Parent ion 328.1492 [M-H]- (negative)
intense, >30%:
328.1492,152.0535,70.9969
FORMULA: C18H23N3OS
FRAGMENTS: 152.0535 C8H10NS-
GROUPS: amide; pyridine; thiazole
SMILES: Cc1ccc(C(C)(C)NC(=O)c2sc(CC3CC3)nc2C)cn1
INSTRUMENT: Bruker timsTOF Pro 2
COLLISION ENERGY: 20/40/60 eV combined
CCS: 189.4
